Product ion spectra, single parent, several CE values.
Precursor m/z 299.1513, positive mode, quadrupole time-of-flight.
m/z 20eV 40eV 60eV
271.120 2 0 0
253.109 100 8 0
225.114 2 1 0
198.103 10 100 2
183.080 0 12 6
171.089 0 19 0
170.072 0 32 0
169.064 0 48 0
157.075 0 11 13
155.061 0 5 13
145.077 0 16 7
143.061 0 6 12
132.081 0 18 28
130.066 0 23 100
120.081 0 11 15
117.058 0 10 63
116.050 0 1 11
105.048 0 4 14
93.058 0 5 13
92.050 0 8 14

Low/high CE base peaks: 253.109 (C14H13N4O+) / 130.066 (C9H8N+).
Ion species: [M+H]+. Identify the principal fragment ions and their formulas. 253.109 C14H13N4O+, 145.077 C9H9N2+, 132.081 C9H10N+, 130.066 C9H8N+, 120.081 C8H10N+, 117.058 C8H7N+, 116.050 C8H6N+, 93.058 C6H7N+. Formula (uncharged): C16H18N4O2. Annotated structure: C1(c2ccncc2)CCN(c2cnc(C(=O)OCC)cn2)C1.
